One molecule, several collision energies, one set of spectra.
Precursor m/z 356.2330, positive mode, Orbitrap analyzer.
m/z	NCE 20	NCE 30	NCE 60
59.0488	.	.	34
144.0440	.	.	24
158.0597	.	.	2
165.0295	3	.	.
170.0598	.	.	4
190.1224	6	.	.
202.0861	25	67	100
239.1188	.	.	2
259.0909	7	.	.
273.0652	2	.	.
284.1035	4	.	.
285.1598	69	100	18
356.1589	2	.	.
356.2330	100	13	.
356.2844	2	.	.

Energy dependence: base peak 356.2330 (C21H30N3O2+) at low CE -> 202.0861 (C12H12NO2+) at high CE.
Which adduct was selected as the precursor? [M+H]+
Which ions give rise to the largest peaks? 285.1598 C17H21N2O2+; 202.0861 C12H12NO2+; 144.0440 C9H6NO+; 59.0488 C3H7O+
So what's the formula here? C21H29N3O2
Propose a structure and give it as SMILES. COCCn1cc(C(=O)N2CCCC2CN2CCCC2)c2ccccc21
